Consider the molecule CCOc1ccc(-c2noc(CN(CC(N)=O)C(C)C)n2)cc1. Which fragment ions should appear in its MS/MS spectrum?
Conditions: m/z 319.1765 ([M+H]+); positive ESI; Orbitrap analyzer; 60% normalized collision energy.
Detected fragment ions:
m/z | height (%)
41.038 | 3
42.034 | 28
43.054 | 4
59.060 | 51
70.028 | 13
72.080 | 35
87.055 | 100
121.076 | 2
129.102 | 20
147.055 | 13
163.086 | 2
175.087 | 9
225.113 | 4
